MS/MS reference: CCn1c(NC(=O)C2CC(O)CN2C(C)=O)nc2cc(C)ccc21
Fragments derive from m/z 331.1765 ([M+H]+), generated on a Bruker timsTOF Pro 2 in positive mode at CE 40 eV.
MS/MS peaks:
176.119:100 86.061:93 128.071:20 68.050:8 148.087:7 147.079:4 200.118:3 218.129:3
Ion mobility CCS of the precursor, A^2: 178.3
